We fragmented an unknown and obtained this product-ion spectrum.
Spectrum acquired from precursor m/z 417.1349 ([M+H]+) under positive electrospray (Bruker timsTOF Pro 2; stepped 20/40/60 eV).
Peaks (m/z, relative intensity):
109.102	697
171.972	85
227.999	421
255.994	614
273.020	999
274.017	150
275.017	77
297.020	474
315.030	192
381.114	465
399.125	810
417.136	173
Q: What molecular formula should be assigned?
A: C19H26Cl2N2O4
Q: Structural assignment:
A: CC(C)(C)C(O)CC(CO)NC(=O)C1CCN(c2ccc(Cl)c(Cl)c2)C1=O
